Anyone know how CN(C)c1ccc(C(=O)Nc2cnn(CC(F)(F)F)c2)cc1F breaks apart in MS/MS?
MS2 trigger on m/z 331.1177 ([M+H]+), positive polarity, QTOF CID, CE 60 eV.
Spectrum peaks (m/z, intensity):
**>30%** 77.0392 91.0547 97.0452 [C6H6F+] 109.0453 [C7H6F+] 110.0504 118.0655 [C8H8N+] 122.0407 123.0482 138.0718 [C8H9FN+] 152.0512 [C8H7FNO+] 166.0667 [C9H9FNO+]
**5-30%** 83.0298 95.0300 96.0374 111.0596 117.0576
